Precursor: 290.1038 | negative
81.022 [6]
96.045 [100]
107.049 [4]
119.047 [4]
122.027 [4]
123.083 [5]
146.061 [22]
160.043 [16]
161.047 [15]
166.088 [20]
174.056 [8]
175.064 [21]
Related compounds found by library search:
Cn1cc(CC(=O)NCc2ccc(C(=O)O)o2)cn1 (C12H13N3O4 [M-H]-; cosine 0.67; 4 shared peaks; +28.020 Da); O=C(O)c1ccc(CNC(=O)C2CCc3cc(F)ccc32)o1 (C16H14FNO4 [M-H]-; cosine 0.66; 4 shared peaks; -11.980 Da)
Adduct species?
[M-H]-
What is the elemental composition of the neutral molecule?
C15H17NO5
Identify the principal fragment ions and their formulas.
175.064 C10H9NO2-, 146.061 C9H8NO-, 96.045 C5H6NO-
Product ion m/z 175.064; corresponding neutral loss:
C5H7O3
Assigned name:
5-({[2-methyl-5-(propan-2-yl)furan-3-yl]formamido}methyl)furan-2-carboxylic acid
Structural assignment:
N(Cc1ccc(C(=O)O)o1)C(=O)c1cc(C(C)C)oc1C
MS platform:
Bruker timsTOF Pro 2
Which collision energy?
40 eV
CCS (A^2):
192.3
